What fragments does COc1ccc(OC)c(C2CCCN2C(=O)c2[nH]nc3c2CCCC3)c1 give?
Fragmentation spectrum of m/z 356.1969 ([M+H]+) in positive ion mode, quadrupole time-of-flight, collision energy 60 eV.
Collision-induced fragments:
77.0389 [47] = C6H5+; 91.0546 [58] = C7H7+; 94.0657 [27]; 121.0403 [33] = C6H5N2O+; 121.0672 [85] = C8H9O+; 133.0655 [30] = C9H9O+; 145.0654 [47] = C10H9O+; 149.0716 [1000] = C8H9N2O+; 159.0818 [23] = C11H11O+; 160.0887 [32] = C9H10N3+; 161.0607 [100] = C10H9O2+; 176.0835 [35] = C9H10N3O+
Collision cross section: 188.2
